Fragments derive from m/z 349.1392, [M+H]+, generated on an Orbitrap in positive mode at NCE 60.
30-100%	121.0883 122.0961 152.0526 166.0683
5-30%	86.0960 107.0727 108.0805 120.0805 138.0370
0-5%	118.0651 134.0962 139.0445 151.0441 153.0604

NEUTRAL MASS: 348.1330
PRECURSOR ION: C18H25N2OS2+
FRAGMENTS: 166.0683 C9H12NS+; 152.0526 C8H10NS+; 121.0883 C8H11N+
FORMULA: C18H24N2OS2
RDBE: 8
GROUPS: aniline nitrogen, thioether, benzene ring
SMILES: CN(C)c1ccc(SCOCSc2ccc(N(C)C)cc2)cc1
NAME: 4-{[({[4-(dimethylamino)phenyl]sulfanyl}methoxy)methyl]sulfanyl}-N,N-dimethylaniline
